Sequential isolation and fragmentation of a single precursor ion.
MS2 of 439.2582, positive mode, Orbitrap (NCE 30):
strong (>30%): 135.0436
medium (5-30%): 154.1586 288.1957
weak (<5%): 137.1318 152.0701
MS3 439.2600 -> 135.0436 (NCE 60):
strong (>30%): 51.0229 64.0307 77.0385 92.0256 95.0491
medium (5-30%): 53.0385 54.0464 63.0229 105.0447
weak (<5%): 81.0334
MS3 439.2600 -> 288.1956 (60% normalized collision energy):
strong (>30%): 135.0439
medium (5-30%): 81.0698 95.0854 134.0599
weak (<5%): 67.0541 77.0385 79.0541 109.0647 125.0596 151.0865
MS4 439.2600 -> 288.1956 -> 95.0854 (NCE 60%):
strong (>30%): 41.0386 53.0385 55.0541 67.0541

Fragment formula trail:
C26H35N2O4+ -(C18H28N2O2)-> C8H7O2+
C26H35N2O4+ -(C8H9NO2)-> C18H26NO2+ -(C11H15NO2)-> C7H11+
1. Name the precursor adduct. [M+H]+
2. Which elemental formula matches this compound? C26H34N2O4
3. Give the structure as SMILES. c1cc(OC)ccc1C(=O)NC1CC(C)(C)CC(C)(CNC(=O)c2ccc(OC)cc2)C1
4. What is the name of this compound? 4-methoxy-N-(3-{[(4-methoxybenzoyl)amino]methyl}-3,5,5-trimethylcyclohexyl)benzamide
